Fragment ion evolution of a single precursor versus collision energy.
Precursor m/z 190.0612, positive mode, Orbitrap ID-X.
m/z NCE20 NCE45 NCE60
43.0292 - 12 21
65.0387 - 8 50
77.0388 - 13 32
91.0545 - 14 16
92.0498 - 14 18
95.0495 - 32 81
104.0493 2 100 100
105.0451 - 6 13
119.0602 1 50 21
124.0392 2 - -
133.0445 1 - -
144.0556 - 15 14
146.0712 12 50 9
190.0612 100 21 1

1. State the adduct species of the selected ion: [M+H]+
2. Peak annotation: 146.0712 C8H8N3+; 144.0556 C8H6N3+; 95.0495 C6H7O+; 77.0388 C6H5+
3. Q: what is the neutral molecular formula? C9H7N3O2
4. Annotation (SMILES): O=C(O)c1ccc(-c2ncn[nH]2)cc1
